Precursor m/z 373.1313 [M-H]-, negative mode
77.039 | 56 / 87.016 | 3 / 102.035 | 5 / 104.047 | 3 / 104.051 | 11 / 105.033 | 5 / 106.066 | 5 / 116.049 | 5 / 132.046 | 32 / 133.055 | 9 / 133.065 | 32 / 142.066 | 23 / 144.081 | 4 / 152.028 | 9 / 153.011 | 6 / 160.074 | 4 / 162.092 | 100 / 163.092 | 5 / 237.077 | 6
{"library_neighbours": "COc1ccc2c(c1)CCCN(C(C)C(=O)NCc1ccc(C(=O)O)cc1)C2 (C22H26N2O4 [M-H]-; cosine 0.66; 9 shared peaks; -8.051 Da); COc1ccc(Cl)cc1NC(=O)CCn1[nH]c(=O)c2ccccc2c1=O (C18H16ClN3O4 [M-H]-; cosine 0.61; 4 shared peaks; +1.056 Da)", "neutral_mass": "374.1397", "candidate_formulas": "C15H24Cl2N6O (-0.8 ppm), C12H20FN8O3P (+1.5 ppm), C20H23ClN2O3 (-3.1 ppm), C16H16F2N8O (-7.9 ppm); 108 CHNOPSFCl formulas within 10 ppm", "formula": "C20H23ClN2O3", "fragments": "162.092 C10H12NO-; 142.066 C10H8N-; 133.065 C9H9O-; 132.046 C8H6NO-; 77.039 C6H5-", "smiles": "CCC(=O)NC(C(=O)NCC(OC)c1ccc(Cl)cc1)c1ccccc1", "instrument": "Bruker timsTOF Pro 2", "collision_energy": "60 eV", "ccs": "195.1"}
